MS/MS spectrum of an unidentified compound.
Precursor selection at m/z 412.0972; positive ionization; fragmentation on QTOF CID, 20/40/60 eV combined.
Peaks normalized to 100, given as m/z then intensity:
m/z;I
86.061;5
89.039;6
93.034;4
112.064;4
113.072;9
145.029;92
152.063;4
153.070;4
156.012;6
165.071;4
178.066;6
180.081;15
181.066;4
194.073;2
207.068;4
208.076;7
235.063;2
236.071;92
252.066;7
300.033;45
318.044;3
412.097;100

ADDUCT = [M+H]+
NEUTRAL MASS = 411.0889
PRECURSOR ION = C20H18N3O5S+
FORMULA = C20H17N3O5S
RDBE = 14
GROUPS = amide, sulfonamide, benzene ring, furan
SMILES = Cc1noc(NS(=O)(=O)c2ccc(NC(=O)c3cc4ccccc4o3)cc2)c1C
